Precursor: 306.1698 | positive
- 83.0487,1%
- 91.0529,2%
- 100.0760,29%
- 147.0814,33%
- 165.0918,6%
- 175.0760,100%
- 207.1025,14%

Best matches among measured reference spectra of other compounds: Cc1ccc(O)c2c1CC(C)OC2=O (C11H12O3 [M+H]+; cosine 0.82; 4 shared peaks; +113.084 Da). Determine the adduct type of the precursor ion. [M+H]+. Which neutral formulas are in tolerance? C17H23NO4 (-0.6 ppm), C11H24N5O3P (+2.8 ppm), C18H19N5 (-5.0 ppm); 18 CHNOPSFCl formulas within 10 ppm. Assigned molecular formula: C17H23NO4. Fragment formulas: 207.1025 C12H15O3+; 175.0760 C11H11O2+; 165.0918 C10H13O2+; 147.0814 C10H11O+; 100.0760 C5H10NO+. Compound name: methyl 3-(3-methoxyphenyl)-3-[(2-methylcyclopropyl)formamido]butanoate. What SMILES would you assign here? COC(=O)CC(C)(NC(=O)C1CC1C)c1cccc(OC)c1. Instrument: Bruker timsTOF Pro 2. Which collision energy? 20 eV. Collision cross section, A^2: 171.0.
